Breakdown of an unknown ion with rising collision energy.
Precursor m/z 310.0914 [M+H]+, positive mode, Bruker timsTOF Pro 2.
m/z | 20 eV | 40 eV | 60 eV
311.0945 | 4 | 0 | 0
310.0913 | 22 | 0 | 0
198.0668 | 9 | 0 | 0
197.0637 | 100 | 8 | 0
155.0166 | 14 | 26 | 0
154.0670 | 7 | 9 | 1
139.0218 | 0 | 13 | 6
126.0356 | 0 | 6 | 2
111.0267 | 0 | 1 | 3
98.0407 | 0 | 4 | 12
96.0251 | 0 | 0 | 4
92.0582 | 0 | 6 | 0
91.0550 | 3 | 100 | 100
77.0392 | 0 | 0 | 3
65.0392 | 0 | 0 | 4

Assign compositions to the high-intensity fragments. 155.0166 C7H7O2S+; 139.0218 C7H7OS+; 98.0407 C5H5FN+
Anyone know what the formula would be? C15H16FNO3S
SMILES: Cc1ccc(S(=O)(=O)CCCn2cc(F)ccc2=O)cc1
Compound: 5-fluoro-1-[3-(4-methylbenzenesulfonyl)propyl]-1,2-dihydropyridin-2-one
